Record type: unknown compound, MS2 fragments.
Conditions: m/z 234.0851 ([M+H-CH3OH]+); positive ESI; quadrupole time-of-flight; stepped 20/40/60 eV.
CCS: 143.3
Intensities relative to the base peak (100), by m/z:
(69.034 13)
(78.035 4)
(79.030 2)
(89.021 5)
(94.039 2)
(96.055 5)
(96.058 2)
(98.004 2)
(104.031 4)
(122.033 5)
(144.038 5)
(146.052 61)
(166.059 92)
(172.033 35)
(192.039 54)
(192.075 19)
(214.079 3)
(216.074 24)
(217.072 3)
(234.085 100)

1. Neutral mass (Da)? 265.1038
2. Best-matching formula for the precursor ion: C9H11F3N3O+
3. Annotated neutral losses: H2O (water) to 216.074
4. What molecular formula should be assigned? C10H14F3N3O2
5. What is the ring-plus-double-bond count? 4
6. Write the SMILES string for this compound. CCC(OC)C(=O)Nc1[nH]nc(C(F)(F)F)c1C
